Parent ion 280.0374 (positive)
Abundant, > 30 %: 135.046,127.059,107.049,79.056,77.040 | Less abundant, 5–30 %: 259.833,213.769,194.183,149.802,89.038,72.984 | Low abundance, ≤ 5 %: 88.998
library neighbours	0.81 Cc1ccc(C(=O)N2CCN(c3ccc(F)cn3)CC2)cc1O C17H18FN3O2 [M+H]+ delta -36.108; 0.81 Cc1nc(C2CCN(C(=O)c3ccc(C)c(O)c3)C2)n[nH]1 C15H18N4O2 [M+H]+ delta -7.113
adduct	[M+H]+
formula	C13H10ClNO4
smiles	O=C(O)c1cccc(CNC(=O)c2ccc(Cl)o2)c1
instrument	Bruker timsTOF Pro 2
collision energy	60 eV
ccs	227.4
